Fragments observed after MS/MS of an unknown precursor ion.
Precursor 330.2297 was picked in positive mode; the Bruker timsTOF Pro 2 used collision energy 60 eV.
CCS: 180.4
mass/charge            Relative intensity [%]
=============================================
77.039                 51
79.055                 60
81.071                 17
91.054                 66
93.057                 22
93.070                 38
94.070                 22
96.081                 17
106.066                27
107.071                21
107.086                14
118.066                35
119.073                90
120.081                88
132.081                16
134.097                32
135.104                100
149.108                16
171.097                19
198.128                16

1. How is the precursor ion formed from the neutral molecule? [M+H]+
2. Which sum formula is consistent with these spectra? C18H27N5O
3. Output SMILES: C1CCCC(n2cc(CO)nn2)C1NCc1cccc(C(C)C)n1
